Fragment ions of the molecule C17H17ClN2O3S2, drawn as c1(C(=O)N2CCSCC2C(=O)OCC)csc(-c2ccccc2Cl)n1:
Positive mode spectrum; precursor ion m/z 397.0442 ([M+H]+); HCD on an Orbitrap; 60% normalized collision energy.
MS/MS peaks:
Mz: [239.988,193.983,56.979,150.010,159.014,221.988,84.974,166.972,162.011]
ab: [100,59,22,13,8,5,4,3,2]
